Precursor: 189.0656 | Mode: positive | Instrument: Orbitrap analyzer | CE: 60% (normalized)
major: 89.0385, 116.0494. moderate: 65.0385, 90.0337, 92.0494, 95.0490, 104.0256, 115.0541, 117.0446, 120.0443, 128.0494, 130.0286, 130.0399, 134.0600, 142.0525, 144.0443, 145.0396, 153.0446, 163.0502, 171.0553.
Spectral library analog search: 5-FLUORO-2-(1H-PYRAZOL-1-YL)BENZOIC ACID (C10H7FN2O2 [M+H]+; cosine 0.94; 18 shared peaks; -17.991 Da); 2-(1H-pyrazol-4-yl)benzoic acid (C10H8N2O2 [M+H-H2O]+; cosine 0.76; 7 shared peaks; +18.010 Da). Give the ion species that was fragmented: [M+H]+. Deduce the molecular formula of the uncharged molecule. C10H8N2O2. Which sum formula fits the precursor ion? C10H9N2O2+. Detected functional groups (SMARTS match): carboxylic acid; benzene ring; pyrazole. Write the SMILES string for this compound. O=C(O)c1ccccc1-n1cccn1. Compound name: 2-(1H-pyrazol-1-yl)benzoic acid.
